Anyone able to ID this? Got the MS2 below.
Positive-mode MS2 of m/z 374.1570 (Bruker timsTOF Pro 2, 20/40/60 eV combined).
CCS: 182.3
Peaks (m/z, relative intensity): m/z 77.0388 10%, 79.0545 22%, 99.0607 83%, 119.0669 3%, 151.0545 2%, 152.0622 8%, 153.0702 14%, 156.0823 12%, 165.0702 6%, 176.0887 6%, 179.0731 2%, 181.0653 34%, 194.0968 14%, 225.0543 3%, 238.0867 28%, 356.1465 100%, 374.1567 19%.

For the [M+H]+ case the neutral comes to 374.1570 - 1.0073 = 373.1497 Da.
Neutral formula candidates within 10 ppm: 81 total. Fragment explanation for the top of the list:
C12H23F3N5O3P +1.8 ppm, 96%
C21H21F2NO3 +2.1 ppm, 100%
C11H22F3N7O2S -2.8 ppm, 96%
C11H19F4N7O3 +3.1 ppm, 97%
C21H24FNO2S -3.9 ppm, 98%
The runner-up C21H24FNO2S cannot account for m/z 225.0543, which C21H21F2NO3 explains as C14H9O3+.
Top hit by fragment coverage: C21H21F2NO3 [+2.1 ppm, RDBE 11]
Assigned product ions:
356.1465 C21H20F2NO2+, loss of water (H2O)
238.0867 C15H12NO2+, loss of C6H10F2O
181.0653 C13H9O+, loss of C8H13F2NO2
99.0607 C6H8F+, loss of C15H14FNO3
79.0545 C6H7+, loss of C15H15F2NO3
Candidate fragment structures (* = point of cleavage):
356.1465 *C(=O)c1ccccc1-c1ccccc1C(=O)N(C)C1CCC(F)(F)CC1
238.0867 *C(=O)c1ccccc1-c1ccccc1C(=O)N(*)C
Answer: C21H21F2NO3, CN(C(=O)c1ccccc1-c1ccccc1C(=O)O)C1CCC(F)(F)CC1
